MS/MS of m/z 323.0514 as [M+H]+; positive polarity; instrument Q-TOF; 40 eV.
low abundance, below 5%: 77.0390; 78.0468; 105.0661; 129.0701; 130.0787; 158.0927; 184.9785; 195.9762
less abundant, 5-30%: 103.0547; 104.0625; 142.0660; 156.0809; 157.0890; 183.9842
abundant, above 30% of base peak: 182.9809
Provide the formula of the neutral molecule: C13H15BrN4O. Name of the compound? N-({1-[(2-bromo-3-methylphenyl)methyl]-1H-1,2,3-triazol-4-yl}methyl)acetamide. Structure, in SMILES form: c1cc(C)c(Br)c(Cn2cc(CNC(C)=O)nn2)c1.
